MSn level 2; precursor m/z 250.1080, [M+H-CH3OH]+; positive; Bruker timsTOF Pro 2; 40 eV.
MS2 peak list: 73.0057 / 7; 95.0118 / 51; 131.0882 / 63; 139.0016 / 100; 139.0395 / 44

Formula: C14H19NO5
Name: 5-[(3-methoxy-2,2,3-trimethylcyclobutyl)carbamoyl]furan-2-carboxylic acid
Smiles: COC1(C)CC(NC(=O)c2ccc(C(=O)O)o2)C1(C)C
